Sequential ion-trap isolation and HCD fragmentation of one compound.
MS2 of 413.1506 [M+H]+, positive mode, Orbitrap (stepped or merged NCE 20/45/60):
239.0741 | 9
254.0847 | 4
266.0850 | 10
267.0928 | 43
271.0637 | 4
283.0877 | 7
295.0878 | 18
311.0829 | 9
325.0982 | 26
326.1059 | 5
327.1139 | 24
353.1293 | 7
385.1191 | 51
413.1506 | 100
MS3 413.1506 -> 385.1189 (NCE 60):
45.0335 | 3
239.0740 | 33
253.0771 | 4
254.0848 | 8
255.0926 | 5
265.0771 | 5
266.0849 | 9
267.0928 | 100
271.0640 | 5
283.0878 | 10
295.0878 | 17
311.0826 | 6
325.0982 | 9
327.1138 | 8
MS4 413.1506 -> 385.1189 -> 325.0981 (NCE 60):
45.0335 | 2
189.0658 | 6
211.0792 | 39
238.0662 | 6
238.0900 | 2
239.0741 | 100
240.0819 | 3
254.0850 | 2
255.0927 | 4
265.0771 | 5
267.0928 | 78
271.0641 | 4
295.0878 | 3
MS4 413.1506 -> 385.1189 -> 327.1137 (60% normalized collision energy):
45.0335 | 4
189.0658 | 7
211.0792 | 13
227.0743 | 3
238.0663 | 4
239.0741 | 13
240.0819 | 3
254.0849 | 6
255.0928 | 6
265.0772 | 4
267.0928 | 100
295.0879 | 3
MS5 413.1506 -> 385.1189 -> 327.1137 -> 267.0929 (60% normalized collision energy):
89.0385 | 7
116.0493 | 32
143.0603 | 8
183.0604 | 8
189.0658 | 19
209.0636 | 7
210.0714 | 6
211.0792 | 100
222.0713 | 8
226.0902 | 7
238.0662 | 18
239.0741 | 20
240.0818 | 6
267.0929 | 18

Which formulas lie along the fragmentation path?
C22H22FN2O5+ -(C2H4)-> C20H18FN2O5+ -(C2H4O2)-> C18H14FN2O3+
C22H22FN2O5+ -(C2H4)-> C20H18FN2O5+ -(C2H2O2)-> C18H16FN2O3+ -(C2H4O2)-> C16H12FN2O+
FORMULA	C22H21FN2O5
SMILES	CCOC(=O)COc1cc(-c2ccc(F)cc2)nc2ccc(NC(=O)COC)cc12
NAME	ETHYL 2-{[2-(4-FLUOROPHENYL)-6-(2-METHOXYACETAMIDO)QUINOLIN-4-YL]OXY}ACETATE
